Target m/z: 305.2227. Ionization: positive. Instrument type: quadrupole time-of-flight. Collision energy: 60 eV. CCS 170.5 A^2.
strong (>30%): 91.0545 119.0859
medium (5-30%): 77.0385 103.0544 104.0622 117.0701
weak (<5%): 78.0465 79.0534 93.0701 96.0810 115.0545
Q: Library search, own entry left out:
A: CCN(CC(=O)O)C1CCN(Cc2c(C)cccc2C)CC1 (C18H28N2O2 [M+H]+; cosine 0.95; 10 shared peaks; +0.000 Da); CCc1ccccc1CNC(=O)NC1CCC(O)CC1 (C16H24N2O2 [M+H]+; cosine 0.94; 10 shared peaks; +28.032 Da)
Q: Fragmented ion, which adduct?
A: [M+H]+
Q: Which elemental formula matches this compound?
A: C18H28N2O2
Q: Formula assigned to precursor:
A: C18H29N2O2+
Q: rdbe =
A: 6
Q: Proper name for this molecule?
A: 2-({1-[(3-ethylphenyl)methyl]azepan-4-yl}(methyl)amino)acetic acid
Q: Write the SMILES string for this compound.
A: CCc1cccc(CN2CCCC(N(C)CC(=O)O)CC2)c1
